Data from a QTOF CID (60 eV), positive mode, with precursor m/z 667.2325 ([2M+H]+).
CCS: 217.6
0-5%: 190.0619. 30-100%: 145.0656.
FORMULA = C19H15N3O3
SMILES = n1c(C(=O)NCc2oc3ccccc3c2C)[nH]c(=O)c2ccccc12
